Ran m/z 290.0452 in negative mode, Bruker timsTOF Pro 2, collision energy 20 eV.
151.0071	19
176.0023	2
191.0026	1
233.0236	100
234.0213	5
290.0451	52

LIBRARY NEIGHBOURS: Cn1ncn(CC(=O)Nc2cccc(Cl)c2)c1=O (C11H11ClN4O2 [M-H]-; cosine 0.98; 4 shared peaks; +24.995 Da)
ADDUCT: [M-H]-
NEUTRAL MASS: 291.0523
CANDIDATE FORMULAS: C12H10ClN5O2 (+0.6 ppm), C13H13N3OS2 (+8.5 ppm), C7H16ClFN3O4P (-9.0 ppm), C15H14FNS2 (-9.3 ppm); 52 CHNOPSFCl formulas within 10 ppm
FORMULA: C12H10ClN5O2
FRAGMENTS: 233.0236 C10H6ClN4O-, 151.0071 C7H4ClN2-
GROUPS: amide, nitrile, benzene ring, aryl chloride
SMILES: Cn1ncn(CC(=O)Nc2ccc(C#N)c(Cl)c2)c1=O
